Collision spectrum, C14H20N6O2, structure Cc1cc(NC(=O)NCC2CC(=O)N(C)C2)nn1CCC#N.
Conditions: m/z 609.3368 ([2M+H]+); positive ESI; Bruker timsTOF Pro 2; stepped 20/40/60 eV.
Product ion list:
98.072 8% "C4H8N3+"
129.103 27% "C6H13N2O+"
151.098 85% "C7H11N4+"
177.077 15% "C8H9N4O+"
305.172 100% "C14H21N6O2+"
CCS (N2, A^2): 243.4
